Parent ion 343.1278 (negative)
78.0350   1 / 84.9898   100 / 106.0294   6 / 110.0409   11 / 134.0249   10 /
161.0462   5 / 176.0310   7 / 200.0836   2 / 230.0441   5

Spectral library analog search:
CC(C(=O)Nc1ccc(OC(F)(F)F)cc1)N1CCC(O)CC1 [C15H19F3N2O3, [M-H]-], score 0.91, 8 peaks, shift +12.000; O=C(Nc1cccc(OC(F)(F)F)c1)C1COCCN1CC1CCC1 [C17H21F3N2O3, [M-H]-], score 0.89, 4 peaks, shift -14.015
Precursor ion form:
[M-H]-
Calc. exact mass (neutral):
344.1348
What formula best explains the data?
C16H19F3N2O3
Precursor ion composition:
C16H18F3N2O3-
Rings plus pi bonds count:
7
Top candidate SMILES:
CC(C(=O)Nc1ccc(OC(F)(F)F)cc1)N1CC(O)C2(CC2)C1
Instrument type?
Bruker timsTOF Pro 2
Collision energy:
60 eV
Collision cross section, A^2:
188.1
